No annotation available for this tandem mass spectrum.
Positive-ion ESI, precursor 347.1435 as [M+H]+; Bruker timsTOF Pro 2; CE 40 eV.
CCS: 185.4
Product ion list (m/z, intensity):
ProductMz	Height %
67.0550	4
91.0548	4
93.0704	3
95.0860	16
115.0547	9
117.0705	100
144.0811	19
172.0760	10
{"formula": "C18H22N2O3S", "smiles": "Cc1ccc(-c2nc(CNS(=O)(=O)C3CC4CCCC43)co2)cc1"}
